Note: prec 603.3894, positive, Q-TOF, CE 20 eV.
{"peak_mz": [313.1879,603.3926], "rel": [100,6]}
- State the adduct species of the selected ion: [2M+Na]+
- So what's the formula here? C17H26N2O2
- Main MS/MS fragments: 313.1879 C17H26N2NaO2+
